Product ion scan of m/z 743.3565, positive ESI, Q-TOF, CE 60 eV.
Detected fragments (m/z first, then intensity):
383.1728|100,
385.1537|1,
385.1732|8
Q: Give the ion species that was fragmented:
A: [2M+Na]+
Q: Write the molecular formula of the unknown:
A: C15H28N4O4S
Q: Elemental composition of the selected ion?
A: C30H56N8NaO8S2+
